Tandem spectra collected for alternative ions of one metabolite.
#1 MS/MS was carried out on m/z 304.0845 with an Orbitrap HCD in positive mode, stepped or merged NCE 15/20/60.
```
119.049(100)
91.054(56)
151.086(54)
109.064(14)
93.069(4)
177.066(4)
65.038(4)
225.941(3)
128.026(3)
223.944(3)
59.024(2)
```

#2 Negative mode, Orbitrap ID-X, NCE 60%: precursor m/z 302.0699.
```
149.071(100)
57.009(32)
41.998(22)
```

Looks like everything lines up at 303.0772 from 304.0845 as [M+H]+, 303.0772 from 302.0699 as [M-H]- neutral.
Question: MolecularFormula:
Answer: C15H14ClN3O2
Question: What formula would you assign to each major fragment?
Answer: from the [M-H]- precursor, 57.009 CHN2O-; 41.998 CNO-
Question: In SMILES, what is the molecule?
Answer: Cc1ccccc1C(=O)NNC(=O)Nc1ccc(Cl)cc1
